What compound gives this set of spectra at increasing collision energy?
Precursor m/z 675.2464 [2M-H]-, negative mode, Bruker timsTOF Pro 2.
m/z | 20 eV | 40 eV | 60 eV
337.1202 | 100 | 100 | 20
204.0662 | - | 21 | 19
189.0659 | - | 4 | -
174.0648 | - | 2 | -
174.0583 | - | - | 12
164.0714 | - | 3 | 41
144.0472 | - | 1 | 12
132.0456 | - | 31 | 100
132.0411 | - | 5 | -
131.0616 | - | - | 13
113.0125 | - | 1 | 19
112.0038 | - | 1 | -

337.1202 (C19H17N2O4-) dominates at low energy and 132.0456 (C8H6NO-) at high energy.
Q: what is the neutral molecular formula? C19H18N2O4
What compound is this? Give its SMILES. N#CCc1ccc(OCC(=O)NC(Cc2ccccc2)C(=O)O)cc1
